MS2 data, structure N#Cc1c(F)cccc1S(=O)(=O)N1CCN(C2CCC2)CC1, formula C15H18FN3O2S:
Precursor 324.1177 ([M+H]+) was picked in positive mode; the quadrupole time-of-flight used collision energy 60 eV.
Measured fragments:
111.0919 = 15; 99.0930 = 18; 98.0966 = 6; 97.0766 = 93; 86.0844 = 6; 85.0766 = 100; 84.0689 = 26; 83.0612 = 19; 82.0660 = 8; 70.0660 = 86; 68.0503 = 7
